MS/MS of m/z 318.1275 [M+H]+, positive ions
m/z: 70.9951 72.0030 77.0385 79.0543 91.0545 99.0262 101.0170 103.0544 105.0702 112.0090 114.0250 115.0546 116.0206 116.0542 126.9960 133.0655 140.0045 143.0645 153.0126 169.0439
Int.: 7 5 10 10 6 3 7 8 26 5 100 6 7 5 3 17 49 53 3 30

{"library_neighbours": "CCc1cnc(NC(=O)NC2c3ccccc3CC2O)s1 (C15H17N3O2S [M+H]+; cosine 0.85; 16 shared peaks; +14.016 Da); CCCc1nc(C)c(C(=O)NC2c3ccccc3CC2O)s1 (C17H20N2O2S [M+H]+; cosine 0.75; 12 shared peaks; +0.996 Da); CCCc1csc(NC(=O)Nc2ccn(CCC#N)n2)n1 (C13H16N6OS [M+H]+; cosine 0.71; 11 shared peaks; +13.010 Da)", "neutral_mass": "317.1198", "formula": "C16H19N3O2S", "precursor_ion": "C16H20N3O2S+", "smiles": "CCCc1csc(NC(=O)NC2c3ccccc3CC2O)n1", "instrument": "Bruker timsTOF Pro 2", "collision_energy": "60 eV", "ccs": "174.3"}
